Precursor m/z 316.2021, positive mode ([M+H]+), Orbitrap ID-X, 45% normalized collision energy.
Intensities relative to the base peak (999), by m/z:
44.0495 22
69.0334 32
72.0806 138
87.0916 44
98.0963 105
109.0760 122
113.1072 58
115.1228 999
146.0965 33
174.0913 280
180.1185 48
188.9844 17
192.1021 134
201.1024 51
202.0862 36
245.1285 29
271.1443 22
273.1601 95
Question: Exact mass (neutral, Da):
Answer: 315.1947
Question: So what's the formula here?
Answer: C18H25N3O2
Question: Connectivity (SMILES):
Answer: CCN1CCN(C(=O)Cc2cccc(N3CCCC3=O)c2)CC1
Question: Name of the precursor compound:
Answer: 1-{3-[2-(4-ethylpiperazin-1-yl)-2-oxoethyl]phenyl}pyrrolidin-2-one
